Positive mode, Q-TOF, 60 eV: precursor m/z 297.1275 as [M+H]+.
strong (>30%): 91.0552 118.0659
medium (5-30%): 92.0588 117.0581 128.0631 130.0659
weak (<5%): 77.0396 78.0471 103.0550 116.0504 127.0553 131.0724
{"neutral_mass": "296.1195", "precursor_ion": "C14H21N2O3S+", "fragments": "130.0659 C9H8N+, 118.0659 C8H8N+, 91.0552 C7H7+", "formula": "C14H20N2O3S", "rdbe": "6", "groups": "secondary amine; aniline nitrogen; sulfonamide; benzene ring", "smiles": "C1COCC1NCc1cccc(N2CCCS2(=O)=O)c1", "name": "2-(3-{[(oxolan-3-yl)amino]methyl}phenyl)-1lambda6,2-thiazolidine-1,1-dione"}
